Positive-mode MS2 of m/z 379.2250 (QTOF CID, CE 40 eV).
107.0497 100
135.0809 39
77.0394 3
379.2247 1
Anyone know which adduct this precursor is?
[M+H]+
Formulas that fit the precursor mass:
C20H30F4O2 (-1.2 ppm), C21H26N6O (+2.4 ppm), C15H31FN6O2S (-9.5 ppm); 44 CHNOPSFCl formulas within 10 ppm
Suggest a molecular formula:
C21H26N6O
Which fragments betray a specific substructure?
107.0497 = hydroxybenzyl, 77.0394 = phenyl
Q: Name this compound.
9-cyclopropyl-6-{4-[(4-ethoxyphenyl)methyl]piperazin-1-yl}-9H-purine
SMILES:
CCOc1ccc(CN2CCN(c3ncnc4c3ncn4C3CC3)CC2)cc1
